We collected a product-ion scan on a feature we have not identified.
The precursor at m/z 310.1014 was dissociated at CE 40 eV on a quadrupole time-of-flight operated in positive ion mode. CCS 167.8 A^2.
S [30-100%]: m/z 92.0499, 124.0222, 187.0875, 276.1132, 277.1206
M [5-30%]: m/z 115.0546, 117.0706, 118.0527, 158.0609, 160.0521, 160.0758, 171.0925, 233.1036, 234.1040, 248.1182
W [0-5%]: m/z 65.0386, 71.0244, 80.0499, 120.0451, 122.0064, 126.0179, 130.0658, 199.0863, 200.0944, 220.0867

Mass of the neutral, [M+H]+ basis: 310.1014 - 1.0073 = 309.0941 Da
Within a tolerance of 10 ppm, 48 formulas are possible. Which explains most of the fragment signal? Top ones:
C17H15N3OS +1.7 ppm, 98%
C14H16FN3O2S -1.9 ppm, 97%
C15H20NO2PS -3.6 ppm, 96%
C16H20ClNOS -4.2 ppm, 95%
C11H17F2N3O3S -5.6 ppm, 96%
Since C17H15N3OS explains more fragment intensity than any rival, it was chosen (+1.7 ppm, RDBE 12).
Observed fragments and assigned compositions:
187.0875 C11H11N2O+, loss of C6H5NS
124.0222 C6H6NS+, loss of C11H10N2O
122.0064 C6H4NS+, loss of C11H12N2O
92.0499 C6H6N+, loss of C11H10N2OS
80.0499 C5H6N+, loss of C12H10N2OS
Explained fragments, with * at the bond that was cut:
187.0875 *c1nc(=O)c(C)c(-c2ccccc2)[nH]1
124.0222 *SCc1ccccn1
122.0064 *SCc1ccccn1
92.0499 *Cc1ccccn1
Result: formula C17H15N3OS, SMILES Cc1c(-c2ccccc2)[nH]c(SCc2ccccn2)nc1=O
